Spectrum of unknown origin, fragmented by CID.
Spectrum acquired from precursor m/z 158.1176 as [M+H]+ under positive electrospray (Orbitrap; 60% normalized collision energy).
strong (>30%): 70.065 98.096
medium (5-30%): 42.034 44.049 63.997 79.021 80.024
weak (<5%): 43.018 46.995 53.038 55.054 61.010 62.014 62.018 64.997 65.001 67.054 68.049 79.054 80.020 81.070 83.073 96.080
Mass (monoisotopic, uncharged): 157.1103
What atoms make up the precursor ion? C8H16NO2+
List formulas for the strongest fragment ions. 98.096 C6H12N+, 81.070 C6H9+, 79.054 C6H7+, 70.065 C4H8N+, 67.054 C5H7+, 44.049 C2H6N+, 42.034 C2H4N+
How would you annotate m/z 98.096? C6H12N+
Losses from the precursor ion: C2H4O2 (acetic acid) to 98.096; C4H8O2 (C4H8O2) to 70.065
Formula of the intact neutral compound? C8H15NO2
RDB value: 2
Substructures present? carboxylic acid; tertiary amine; piperidine
Structure, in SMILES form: C1CCC(CC(=O)O)N(C)C1
